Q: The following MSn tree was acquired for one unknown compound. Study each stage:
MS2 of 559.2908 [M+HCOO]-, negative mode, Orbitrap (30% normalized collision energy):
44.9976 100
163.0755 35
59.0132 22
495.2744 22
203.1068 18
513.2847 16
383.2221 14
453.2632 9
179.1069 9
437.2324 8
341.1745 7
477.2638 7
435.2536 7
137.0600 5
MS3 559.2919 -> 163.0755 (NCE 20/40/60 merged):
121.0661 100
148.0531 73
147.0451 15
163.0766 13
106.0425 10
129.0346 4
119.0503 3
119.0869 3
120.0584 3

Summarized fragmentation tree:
C31H43O9- -(C21H32O7)-> C10H11O2-
FORMULA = C30H42O7
CLASS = Steroids and steroid derivatives
NP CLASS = Terpenoids; Triterpenoids
SMILES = CC(C)(O)C=CC(=O)C(C)(O)C1C(O)CC2(C)C3CC=C4C(C=C(O)C(=O)C4(C)C)C3(C)C(=O)CC12C
NAME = Cucurbitacin I
MAIN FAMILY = Cucurbitaceae
